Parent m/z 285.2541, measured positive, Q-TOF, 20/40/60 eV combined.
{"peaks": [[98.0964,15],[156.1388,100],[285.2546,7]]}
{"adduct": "[M+H]+", "candidate_formulas": "C16H32N2O2 (+1.6 ppm)", "formula": "C16H32N2O2", "rdbe": "2", "smiles": "CC(O)CN1CCC(CN(C)CC2CCCCO2)CC1"}
